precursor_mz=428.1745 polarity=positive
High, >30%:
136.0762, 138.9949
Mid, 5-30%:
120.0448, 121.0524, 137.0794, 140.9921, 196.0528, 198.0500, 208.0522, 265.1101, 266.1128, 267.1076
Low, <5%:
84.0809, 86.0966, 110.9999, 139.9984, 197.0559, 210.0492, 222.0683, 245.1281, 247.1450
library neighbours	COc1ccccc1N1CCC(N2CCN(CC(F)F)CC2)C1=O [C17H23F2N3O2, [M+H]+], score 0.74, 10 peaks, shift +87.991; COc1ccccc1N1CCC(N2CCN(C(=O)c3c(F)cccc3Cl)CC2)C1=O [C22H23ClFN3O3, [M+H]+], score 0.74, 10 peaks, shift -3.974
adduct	[M+H]+
formula	C23H26ClN3O3
rdbe	12
groups	amide, lactam, methoxy, tertiary amine, benzene ring, aryl chloride
smiles	COc1ccccc1N1CCC(N2CCCN(C(=O)c3ccc(Cl)cc3)CC2)C1=O
name	3-[4-(4-chlorobenzoyl)-1,4-diazepan-1-yl]-1-(2-methoxyphenyl)pyrrolidin-2-one
instrument	Bruker timsTOF Pro 2
collision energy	40 eV
ccs	203.8
